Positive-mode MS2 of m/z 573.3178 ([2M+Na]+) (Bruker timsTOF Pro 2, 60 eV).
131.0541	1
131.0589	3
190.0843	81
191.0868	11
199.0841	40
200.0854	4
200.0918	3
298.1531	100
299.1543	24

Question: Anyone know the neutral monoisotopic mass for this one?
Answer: 275.1634
Question: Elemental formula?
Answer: C15H21N3O2
Question: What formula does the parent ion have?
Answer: C30H42N6NaO4+
Question: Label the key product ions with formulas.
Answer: 298.1531 C15H21N3NaO2+; 199.0841 C10H12N2NaO+; 190.0843 C9H13NNaO2+
Question: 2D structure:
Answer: CC(CC(=O)N(C)c1ccccn1)N1CCCCC1=O
